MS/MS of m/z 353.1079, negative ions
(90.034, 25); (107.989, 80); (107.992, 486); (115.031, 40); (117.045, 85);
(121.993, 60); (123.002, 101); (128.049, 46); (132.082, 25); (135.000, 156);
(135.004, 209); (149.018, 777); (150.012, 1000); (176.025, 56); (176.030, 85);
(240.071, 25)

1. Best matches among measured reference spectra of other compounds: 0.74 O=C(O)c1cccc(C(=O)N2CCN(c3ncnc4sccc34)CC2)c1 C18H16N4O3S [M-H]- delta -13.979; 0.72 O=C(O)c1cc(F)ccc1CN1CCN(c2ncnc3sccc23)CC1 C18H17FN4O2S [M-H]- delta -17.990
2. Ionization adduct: [M-H]-
3. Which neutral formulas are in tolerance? C18H18N4O2S (+0.4 ppm), C9H22Cl2F2N6O2 (+0.7 ppm), C9H18F4N4O6 (-3.0 ppm), C14H24Cl2F4O (+3.2 ppm); 96 CHNOPSFCl formulas within 10 ppm
4. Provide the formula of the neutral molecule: C18H18N4O2S
5. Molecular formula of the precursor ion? C18H17N4O2S-
6. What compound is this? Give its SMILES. c1cccc(C(=O)O)c1CN1CCN(c2ncnc3sccc23)CC1
7. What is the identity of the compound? 2-[(4-{thieno[2,3-d]pyrimidin-4-yl}piperazin-1-yl)methyl]benzoic acid
8. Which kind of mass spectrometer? Bruker timsTOF Pro 2
9. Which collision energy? 60 eV
10. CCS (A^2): 188.2
